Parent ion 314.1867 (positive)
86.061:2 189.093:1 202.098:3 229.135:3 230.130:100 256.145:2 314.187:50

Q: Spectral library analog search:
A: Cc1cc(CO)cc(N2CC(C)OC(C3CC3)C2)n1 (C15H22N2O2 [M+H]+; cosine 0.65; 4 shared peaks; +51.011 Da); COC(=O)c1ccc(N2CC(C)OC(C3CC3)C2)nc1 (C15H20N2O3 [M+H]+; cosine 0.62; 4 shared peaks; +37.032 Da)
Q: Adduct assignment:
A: [M+H]+
Q: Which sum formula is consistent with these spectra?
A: C18H23N3O2
Q: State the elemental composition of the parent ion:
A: C18H24N3O2+
Q: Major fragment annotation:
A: 230.130 C13H16N3O+, 229.135 C14H17N2O+
Q: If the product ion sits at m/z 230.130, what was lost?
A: C5H8O
Q: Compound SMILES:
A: CCn1c(=O)c(N2CC(C)OC(C3CC3)C2)nc2ccccc21
Q: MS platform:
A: Bruker timsTOF Pro 2
Q: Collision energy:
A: 20 eV
Q: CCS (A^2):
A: 176.3
